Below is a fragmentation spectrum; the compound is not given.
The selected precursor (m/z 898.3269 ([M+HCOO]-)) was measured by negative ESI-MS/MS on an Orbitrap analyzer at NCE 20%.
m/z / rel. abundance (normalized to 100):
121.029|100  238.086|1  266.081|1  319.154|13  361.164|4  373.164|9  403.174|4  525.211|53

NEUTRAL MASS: 853.3310
PRECURSOR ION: C48H52NO16-
FORMULA: C47H51NO14
SMILES: C12(OC(C)=O)COC1CC(O)C1(C)C(=O)C(OC(C)=O)C3=C(C)C(OC(=O)C(O)C(NC(=O)c4ccccc4)c4ccccc4)CC(O)(C(OC(=O)c4ccccc4)C21)C3(C)C
NAME: 7-Epitaxol
REPORTED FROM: Taxus cuspidata, Taxus baccata, Taxus brevifolia and 7 more
